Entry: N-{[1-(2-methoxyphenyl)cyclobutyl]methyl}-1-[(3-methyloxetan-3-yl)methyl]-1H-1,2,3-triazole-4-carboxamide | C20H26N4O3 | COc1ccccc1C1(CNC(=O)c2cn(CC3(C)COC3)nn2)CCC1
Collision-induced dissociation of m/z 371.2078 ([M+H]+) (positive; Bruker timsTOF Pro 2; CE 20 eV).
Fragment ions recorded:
{"mass_to_charge": [85.0650,121.0656,175.1125,192.1385,197.1036,260.1280,263.1496,343.2016,371.2084], "rel": [9,57,100,26,20,9,10,15,50], "ann": ["C5H9O+","C8H9O+","C12H15O+","C12H18NO+","C8H13N4O2+","","C13H19N4O2+","","C20H27N4O3+"]}
CCS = 189.7
